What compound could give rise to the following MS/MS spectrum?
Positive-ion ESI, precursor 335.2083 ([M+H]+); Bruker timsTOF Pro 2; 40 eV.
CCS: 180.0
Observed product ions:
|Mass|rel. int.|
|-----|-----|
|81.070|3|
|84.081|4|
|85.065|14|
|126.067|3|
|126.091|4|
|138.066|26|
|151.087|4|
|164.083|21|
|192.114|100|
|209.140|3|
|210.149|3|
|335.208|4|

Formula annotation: C17H26N4O3
Give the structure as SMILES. Cn1ccnc(N2CCCC(NC(=O)CC3CCCCO3)C2)c1=O
